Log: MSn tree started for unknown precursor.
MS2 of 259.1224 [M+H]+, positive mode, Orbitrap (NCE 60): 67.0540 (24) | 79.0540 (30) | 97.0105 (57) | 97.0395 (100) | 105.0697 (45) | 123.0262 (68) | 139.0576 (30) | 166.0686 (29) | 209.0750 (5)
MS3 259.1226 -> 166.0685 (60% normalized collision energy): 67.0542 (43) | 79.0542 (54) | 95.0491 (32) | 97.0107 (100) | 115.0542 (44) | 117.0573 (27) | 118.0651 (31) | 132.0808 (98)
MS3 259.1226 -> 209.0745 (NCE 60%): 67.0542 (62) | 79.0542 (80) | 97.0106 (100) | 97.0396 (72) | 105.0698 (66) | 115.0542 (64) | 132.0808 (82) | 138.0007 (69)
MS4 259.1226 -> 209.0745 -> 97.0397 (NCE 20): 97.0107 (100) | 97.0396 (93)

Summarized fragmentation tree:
C10H19N4O2S+ -(CH7N3O2)-> C9H12NS+
C10H19N4O2S+ -(H6N2O)-> C10H13N2OS+ -(C6H8S)-> C4H5N2O+
Question: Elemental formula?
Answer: C10H18N4O2S
Question: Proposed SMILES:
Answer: NNC(=O)CCCCC1SCC2NC(=O)NC21
